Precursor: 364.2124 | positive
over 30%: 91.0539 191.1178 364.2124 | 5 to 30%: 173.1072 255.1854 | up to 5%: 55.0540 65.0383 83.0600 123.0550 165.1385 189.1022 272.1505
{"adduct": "[M+H]+", "formula": "C21H25N5O", "smiles": "Cn1cc(C(=O)Nc2cnn(Cc3ccccc3)c2)c(C2CCCCC2)n1", "name": "N-(1-benzyl-1H-pyrazol-4-yl)-3-cyclohexyl-1-methyl-1H-pyrazole-4-carboxamide", "instrument": "Orbitrap ID-X", "collision_energy": "merged NCE 20/30/45/60"}
